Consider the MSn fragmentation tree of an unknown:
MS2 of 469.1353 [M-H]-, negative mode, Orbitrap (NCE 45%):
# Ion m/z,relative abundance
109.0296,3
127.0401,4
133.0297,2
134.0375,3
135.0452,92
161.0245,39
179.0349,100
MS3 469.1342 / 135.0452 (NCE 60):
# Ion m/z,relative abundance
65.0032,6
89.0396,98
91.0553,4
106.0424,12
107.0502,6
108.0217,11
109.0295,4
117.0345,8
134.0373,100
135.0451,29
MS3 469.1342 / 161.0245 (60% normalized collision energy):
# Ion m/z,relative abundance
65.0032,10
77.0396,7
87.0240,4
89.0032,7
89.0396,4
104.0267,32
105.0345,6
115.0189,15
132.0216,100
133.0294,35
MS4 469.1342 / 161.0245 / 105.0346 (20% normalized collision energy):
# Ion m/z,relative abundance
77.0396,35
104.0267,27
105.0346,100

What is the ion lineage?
C21H25O12-, minus C13H18O10 gives C8H7O2-
C21H25O12-, minus C12H20O9 gives C9H5O3-, minus C2O2 gives C7H5O-
Formula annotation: C21H26O12
Putative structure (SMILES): O=C(C=Cc1ccc(O)c(O)c1)OC1C(O)C=CC(OC2OC(CO)C(O)C(O)C2O)C1O
